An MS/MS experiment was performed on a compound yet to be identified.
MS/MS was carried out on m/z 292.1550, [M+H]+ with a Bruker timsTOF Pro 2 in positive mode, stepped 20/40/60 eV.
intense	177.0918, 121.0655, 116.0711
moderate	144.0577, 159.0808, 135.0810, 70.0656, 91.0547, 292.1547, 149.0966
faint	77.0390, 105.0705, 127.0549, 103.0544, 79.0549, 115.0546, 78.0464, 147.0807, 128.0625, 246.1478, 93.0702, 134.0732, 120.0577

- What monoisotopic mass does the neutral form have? 291.1471
- Proposed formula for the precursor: C16H22NO4+
- Note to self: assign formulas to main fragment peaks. 177.0918 C11H13O2+; 159.0808 C11H11O+; 144.0577 C10H8O+; 121.0655 C8H9O+; 116.0711 C5H10NO2+
- Note: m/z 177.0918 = C11H13O2+
- For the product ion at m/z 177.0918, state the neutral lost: C5H9NO2
- Fingerprint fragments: 121.0655 = methoxybenzyl; 91.0547 = benzyl/tropylium; 77.0390 = phenyl; 70.0656 = pyrrolinium (proline/pyrrolidine immonium)
- From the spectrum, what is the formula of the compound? C16H21NO4
- RDB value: 7
- Identify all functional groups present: carboxylic acid; amide; methoxy; benzene ring; pyrrolidine
- Annotated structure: O=C(O)C1CCCN1C(=O)CCCc1ccc(OC)cc1
